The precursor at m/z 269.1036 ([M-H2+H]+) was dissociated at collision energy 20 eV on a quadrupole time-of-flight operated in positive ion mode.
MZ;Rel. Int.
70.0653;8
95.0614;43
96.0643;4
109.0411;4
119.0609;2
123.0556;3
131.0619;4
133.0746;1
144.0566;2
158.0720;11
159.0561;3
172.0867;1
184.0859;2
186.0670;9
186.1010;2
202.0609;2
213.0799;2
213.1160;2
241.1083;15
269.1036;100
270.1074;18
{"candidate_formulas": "C14H14N4O2 (+1.1 ppm), C9H14F4N4O (+5.9 ppm), C10H22O6S (-6.4 ppm), C6H19ClN8S (-8.2 ppm); 23 CHNOPSFCl formulas within 10 ppm", "formula": "C14H14N4O2", "precursor_ion": "C14H13N4O2+", "fragments": "241.1083 C13H13N4O+, 186.0670 C10H8N3O+, 158.0720 C9H8N3+, 131.0619 C8H7N2+, 95.0614 C5H7N2+", "name": "4-[(3-cyclopropyl-1,2,4-oxadiazol-5-yl)methyl]-1,2,3,4-tetrahydroquinoxalin-2-one", "smiles": "O=C1CN(Cc2nc(C3CC3)no2)c2ccccc2N1"}
